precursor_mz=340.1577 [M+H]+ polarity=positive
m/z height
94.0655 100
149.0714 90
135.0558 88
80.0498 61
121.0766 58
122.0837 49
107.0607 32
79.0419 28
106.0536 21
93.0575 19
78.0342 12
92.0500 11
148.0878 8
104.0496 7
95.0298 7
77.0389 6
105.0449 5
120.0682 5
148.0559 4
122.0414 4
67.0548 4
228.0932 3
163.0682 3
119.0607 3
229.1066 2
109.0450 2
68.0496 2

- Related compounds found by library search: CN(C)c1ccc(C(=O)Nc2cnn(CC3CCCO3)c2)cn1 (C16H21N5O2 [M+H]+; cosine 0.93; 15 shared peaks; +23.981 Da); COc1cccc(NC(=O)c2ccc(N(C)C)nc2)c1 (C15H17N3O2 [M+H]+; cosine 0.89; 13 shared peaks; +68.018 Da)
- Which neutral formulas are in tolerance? C16H23FN3O2P (-2.3 ppm), C18H18FN5O (+2.6 ppm), C14H26FNO5S (-3.4 ppm), C10H22FN7O3S (+4.5 ppm); 42 CHNOPSFCl formulas within 10 ppm
- Anyone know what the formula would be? C18H18FN5O
- Identify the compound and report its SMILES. Cc1c(NC(=O)c2ccc(N(C)C)nc2)cnn1-c1ccccc1F
- MS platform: Bruker timsTOF Pro 2
- Which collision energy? 60 eV
- CCS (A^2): 180.9
